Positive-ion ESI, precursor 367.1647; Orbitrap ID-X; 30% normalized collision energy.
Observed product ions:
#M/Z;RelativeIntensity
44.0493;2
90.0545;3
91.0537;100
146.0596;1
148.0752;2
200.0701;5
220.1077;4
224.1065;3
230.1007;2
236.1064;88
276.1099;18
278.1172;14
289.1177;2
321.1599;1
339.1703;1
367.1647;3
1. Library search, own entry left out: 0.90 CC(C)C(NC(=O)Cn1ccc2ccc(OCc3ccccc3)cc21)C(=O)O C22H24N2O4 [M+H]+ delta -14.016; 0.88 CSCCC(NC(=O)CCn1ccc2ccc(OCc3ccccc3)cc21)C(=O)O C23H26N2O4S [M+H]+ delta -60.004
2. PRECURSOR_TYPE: [M+H]+
3. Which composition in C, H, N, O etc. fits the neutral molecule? C21H22N2O4
4. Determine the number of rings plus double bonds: 12
5. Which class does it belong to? Organic acids and derivatives > Carboxylic acids and derivatives > Amino acids, peptides, and analogues
6. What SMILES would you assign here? CC(NC(=O)CCn1ccc2ccc(OCc3ccccc3)cc21)C(=O)O
